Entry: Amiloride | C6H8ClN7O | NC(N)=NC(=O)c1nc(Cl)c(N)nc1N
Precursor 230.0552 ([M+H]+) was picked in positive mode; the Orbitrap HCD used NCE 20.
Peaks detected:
230.0557 100 C6H9ClN7O+
213.0290 4 C6H6ClN6O+
189.0176 61
188.0336 4
171.0071 66 C5H4ClN4O+
161.0225 2
86.0348 7 C2H4N3O+
60.0556 85 CH6N3+
